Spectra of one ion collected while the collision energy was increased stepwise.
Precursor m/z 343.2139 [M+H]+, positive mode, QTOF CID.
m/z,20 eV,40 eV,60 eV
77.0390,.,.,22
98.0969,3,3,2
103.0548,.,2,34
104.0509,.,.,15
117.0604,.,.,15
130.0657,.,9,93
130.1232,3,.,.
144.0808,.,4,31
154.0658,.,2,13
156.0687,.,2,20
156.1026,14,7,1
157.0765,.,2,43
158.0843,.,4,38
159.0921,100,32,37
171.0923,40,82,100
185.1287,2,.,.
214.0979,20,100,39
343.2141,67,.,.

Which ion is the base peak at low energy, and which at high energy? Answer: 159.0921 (C10H11N2+) and 171.0923 (C11H11N2+), respectively.
Fragment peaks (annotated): 214.0979 C12H12N3O+, 171.0923 C11H11N2+, 159.0921 C10H11N2+, 158.0843 C10H10N2+, 157.0765 C10H9N2+, 156.1026 C8H14NO2+, 156.0687 C10H8N2+, 154.0658 C11H8N+. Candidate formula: C19H26N4O2. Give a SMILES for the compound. c1(C)nn(-c2ccccc2)cc1CNC(=O)N1CCC(C)C(OC)C1.
